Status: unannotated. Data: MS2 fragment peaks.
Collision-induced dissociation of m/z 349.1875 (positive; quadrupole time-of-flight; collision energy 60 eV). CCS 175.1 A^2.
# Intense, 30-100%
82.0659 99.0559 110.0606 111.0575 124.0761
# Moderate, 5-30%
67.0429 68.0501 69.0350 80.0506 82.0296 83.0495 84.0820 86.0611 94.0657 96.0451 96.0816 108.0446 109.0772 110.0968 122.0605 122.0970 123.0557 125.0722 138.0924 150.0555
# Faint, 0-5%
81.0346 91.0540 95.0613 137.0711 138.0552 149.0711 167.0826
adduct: [M+H]+
precursor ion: C17H25N4O4+
fragments: 111.0575 C5H7N2O+; 110.0606 C6H8NO+; 99.0559 C4H7N2O+
formula: C17H24N4O4
smiles: O=C(Cc1c(CC)noc1CC)NC1COCC1Oc1cnn(C)c1
